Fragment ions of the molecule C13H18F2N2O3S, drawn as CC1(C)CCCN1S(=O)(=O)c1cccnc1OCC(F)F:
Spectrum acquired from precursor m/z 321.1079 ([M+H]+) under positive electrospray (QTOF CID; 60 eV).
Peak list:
strong (>30%): 96.0249
medium (5-30%): 158.0415 [C7H6F2NO+] 138.0352 [C7H5FNO+] 124.0398 95.0366 [C5H5NO+] 82.0287 81.0700 [C6H9+] 78.0339 [C5H4N+] 76.0183 [C5H2N+] 67.0419 [C4H5N+]
weak (<5%): 110.0402 [C6H5FN+] 75.0104 [C5HN+]
